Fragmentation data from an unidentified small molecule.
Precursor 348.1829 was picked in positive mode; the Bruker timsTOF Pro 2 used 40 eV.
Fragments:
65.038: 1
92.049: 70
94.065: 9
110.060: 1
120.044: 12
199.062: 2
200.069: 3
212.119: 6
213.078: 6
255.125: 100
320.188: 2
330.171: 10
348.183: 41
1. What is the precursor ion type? [M+H]+
2. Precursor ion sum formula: C20H22N5O+
3. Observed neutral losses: H2O (water) to 330.171
4. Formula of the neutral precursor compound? C20H21N5O
5. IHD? 13
6. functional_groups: amide; benzene ring; pyridine
7. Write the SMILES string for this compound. Cc1cccc(C(=O)Nc2cccc(-c3nnc4n3CCCCC4)c2)n1
